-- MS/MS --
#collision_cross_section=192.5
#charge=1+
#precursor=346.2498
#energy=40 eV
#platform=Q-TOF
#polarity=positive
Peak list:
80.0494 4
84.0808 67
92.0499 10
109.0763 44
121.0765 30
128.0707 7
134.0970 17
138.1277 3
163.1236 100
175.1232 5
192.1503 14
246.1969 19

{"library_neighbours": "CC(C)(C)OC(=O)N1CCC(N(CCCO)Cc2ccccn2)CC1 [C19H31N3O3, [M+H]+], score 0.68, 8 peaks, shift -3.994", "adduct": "[M+H]+", "formula": "C20H31N3O2", "diagnostic_ions": "84.0808 = tetrahydropyridinium (piperidine type)", "rdbe": "7", "smiles": "CC(C)(C)OC(=O)N1CCC(N(Cc2ccccn2)CC2CC2)CC1"}
